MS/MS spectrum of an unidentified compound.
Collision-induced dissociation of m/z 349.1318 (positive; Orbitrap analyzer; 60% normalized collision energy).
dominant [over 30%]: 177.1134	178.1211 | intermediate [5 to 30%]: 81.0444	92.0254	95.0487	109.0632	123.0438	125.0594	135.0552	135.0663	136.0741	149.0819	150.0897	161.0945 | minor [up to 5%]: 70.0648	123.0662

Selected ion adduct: [M+H]+
So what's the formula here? C16H20N4O3S
Which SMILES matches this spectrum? c1cc(OC)ccc1S(=O)(=O)NCc1ccnc(N2CCCC2)n1
